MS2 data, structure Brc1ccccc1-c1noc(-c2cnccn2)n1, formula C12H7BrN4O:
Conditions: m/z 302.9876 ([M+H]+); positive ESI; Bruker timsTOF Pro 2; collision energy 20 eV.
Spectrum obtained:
79.030 100
97.039 6
107.025 89
224.069 3
302.988 26
CCS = 151.1
